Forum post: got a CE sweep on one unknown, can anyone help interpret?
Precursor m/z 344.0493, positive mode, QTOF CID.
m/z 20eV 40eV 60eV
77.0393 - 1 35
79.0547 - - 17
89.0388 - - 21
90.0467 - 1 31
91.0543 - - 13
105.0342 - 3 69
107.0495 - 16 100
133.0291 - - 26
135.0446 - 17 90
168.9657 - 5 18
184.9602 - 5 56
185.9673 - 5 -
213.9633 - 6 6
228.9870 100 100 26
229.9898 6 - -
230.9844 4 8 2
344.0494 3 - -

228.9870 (C9H10BrO2+) is most intense at low collision energy but is overtaken by 107.0495 (C7H7O+) at high collision energy.
{"adduct": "[M+H]+", "fragments": "228.9870 C9H10BrO2+, 184.9602 C7H6BrO+, 168.9657 C7H6Br+, 135.0446 C8H7O2+, 133.0291 C8H5O2+, 107.0495 C7H7O+, 105.0342 C7H5O+, 91.0543 C7H7+", "formula": "C14H18BrNO4", "smiles": "O(C)c1c(OC)ccc(CN2CCCC2C(=O)O)c1Br"}
